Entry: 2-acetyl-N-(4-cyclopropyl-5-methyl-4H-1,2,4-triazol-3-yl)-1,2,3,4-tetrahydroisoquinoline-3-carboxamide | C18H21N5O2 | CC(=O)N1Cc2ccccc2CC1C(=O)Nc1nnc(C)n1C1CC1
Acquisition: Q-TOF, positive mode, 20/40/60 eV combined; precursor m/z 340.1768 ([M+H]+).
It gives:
strong (>30%): 132.081 [C9H10N+] 139.098 [C6H11N4+] 174.092 [C11H12NO+]
medium (5-30%): 202.087 [C12H12NO2+] 130.066 [C9H8N+]
weak (<5%): 340.178 [C18H22N5O2+] 115.055 [C9H7+] 117.058 [C8H7N+]
